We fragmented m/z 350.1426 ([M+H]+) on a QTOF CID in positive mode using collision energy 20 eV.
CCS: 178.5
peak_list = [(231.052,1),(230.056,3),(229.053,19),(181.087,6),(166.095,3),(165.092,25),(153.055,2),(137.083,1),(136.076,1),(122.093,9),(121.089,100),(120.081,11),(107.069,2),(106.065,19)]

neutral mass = 349.1348
candidate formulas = C13H26F3NO2S2 (-1.1 ppm), C18H23NO4S (+1.6 ppm), C15H24FNO5S (-1.7 ppm), C10H20ClN9O3 (-7.0 ppm); 64 CHNOPSFCl formulas within 10 ppm
formula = C18H23NO4S
fragments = 229.053 C10H13O4S+; 165.092 C10H13O2+; 121.089 C8H11N+; 120.081 C8H10N+; 106.065 C7H8N+
smiles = CCOc1ccc(S(=O)(=O)N(CC)c2ccccc2)cc1OCC
